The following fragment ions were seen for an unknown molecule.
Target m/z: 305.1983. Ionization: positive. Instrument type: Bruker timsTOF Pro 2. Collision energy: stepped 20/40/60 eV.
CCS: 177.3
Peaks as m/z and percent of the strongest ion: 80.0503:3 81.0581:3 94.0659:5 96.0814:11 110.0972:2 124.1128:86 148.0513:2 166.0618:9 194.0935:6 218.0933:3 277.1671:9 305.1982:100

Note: [M+H]+ assumed; M = 305.1983 - 1.0073 = 304.1910 Da.
14 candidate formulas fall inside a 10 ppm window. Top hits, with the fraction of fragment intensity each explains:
C9H24N10S +1.4 ppm, 90%
C16H24N4O2 +3.6 ppm, 100%
C11H25ClN8 +6.4 ppm, 95%
C11H22F2N8 -8.3 ppm, 79%
C21H24N2 -9.6 ppm, 79%
Formula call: C16H24N4O2 | +3.6 ppm | RDBE 7
Interpreting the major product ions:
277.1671 C14H21N4O2+, loss of ethylene (C2H4)
194.0935 C9H12N3O2+, loss of C7H13N
166.0618 C7H8N3O2+, loss of C9H17N
124.1128 C8H14N+, loss of C8H11N3O2
96.0814 C6H10N+, loss of C10H15N3O2
Product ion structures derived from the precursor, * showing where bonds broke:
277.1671 *OC(=O)c1cnc(N2CCC3(CCCN3C)C2)nc1C
124.1128 *CCC1(C*)CCCN1C
In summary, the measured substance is CCOC(=O)c1cnc(N2CCC3(CCCN3C)C2)nc1C, of composition C16H24N4O2.
